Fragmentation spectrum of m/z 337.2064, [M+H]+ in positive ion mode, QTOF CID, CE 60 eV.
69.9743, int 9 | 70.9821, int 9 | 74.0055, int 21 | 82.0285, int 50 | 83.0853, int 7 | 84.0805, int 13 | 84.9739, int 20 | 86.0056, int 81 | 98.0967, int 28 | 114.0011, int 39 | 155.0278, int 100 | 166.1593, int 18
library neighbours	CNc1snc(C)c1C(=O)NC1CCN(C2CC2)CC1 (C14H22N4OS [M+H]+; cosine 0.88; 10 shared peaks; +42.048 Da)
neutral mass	336.1984
formula	C17H28N4OS
fragments	155.0278 C6H7N2OS+, 98.0967 C6H12N+, 82.0285 C4H4NO+
smiles	CNc1snc(C)c1C(=O)NC1CCN(CC2CCCC2)CC1
